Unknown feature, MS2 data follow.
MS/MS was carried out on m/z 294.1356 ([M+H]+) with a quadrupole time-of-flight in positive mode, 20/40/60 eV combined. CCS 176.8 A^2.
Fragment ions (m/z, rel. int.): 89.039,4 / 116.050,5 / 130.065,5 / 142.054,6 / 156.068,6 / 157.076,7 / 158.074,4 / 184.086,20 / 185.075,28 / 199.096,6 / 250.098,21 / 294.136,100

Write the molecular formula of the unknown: C16H15N5O
Which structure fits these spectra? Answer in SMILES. Cc1cc(Nc2ccc(Oc3ccc(C)nn3)cc2)ncn1
